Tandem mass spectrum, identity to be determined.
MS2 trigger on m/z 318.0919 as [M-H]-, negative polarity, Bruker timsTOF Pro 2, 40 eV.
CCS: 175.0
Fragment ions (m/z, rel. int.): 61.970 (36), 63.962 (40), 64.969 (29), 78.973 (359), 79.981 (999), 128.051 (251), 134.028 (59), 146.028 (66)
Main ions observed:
128.051 C9H6N-, 79.981 H2NO2S-, 78.973 HNO2S-
The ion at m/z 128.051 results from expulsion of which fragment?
C6H10N2O3S
Neutral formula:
C15H17N3O3S
Note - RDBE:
9
Which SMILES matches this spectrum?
NS(=O)(=O)CC1CCN(C(=O)c2cncc3ccccc23)C1
Which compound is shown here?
[1-(isoquinoline-4-carbonyl)pyrrolidin-3-yl]methanesulfonamide
